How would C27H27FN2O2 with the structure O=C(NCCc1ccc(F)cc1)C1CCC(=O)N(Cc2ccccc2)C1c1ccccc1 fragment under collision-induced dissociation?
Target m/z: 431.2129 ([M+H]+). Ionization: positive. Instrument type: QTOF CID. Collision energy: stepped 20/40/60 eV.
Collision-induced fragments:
m/e|rel. int.
91.055|1.00
431.214|0.28
266.154|0.24
123.061|0.14
196.112|0.10
324.139|0.07
103.055|0.06
292.134|0.06
143.050|0.05
228.119|0.04
117.070|0.03
185.060|0.03
